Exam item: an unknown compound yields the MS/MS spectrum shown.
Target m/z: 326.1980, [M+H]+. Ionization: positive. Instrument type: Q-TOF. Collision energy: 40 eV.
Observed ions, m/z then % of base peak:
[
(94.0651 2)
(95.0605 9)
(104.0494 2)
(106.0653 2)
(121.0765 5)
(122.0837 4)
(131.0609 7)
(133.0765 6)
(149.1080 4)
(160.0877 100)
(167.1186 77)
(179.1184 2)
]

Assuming [M+H]+, subtracting the adduct gives 326.1980 - 1.0073 = 325.1907 Da for the neutral.
With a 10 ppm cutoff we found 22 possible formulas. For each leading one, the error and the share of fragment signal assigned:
C18H23N5O +1.4 ppm, 97%
C15H24FN5O2 -2.1 ppm, 98%
C16H28N3O2P -3.7 ppm, 97%
C17H28ClN3O -4.2 ppm, 49%
C15H27N5OS -8.9 ppm, 97%
Result: C18H23N5O (+1.4 ppm, RDBE 10). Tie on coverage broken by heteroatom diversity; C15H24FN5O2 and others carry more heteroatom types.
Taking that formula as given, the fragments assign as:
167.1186 C9H15N2O+, loss of C9H9N3
160.0877 C9H10N3+, loss of C9H14N2O
149.1080 C9H13N2+, loss of C9H11N3O
133.0765 C8H9N2+, loss of C10H15N3O
131.0609 C8H7N2+, loss of C10H17N3O
122.0837 C7H10N2+, loss of C11H14N3O
121.0765 C7H9N2+, loss of C11H15N3O
95.0605 C5H7N2+, loss of C13H17N3O
The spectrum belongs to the C18H23N5O compound c1(C)cc(C)c(C#N)c(NCC2CCCOC2c2ccnn2C)n1.
